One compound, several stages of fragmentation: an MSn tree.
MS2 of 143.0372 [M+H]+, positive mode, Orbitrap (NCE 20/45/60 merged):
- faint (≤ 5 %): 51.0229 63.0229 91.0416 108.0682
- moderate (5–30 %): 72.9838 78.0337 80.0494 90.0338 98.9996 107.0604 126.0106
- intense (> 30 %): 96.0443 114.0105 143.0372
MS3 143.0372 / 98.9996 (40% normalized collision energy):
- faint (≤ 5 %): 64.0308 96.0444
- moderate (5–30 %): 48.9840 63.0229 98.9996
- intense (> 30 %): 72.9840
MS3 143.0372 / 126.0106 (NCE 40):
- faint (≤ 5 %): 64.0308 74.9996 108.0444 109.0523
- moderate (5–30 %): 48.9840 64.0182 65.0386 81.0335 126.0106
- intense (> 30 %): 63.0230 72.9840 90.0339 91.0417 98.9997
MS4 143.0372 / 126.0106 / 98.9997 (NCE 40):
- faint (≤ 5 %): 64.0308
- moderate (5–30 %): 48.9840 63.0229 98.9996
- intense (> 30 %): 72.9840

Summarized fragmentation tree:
C6H8ClN2+, minus CH4N2 gives C5H4Cl+
C6H8ClN2+, minus H3N gives C6H5ClN+, minus CHN gives C5H4Cl+
- What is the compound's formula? C6H7ClN2
- SMILES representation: NCc1ccnc(Cl)c1
- Which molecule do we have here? (2-chloropyridin-4-yl)methanamine
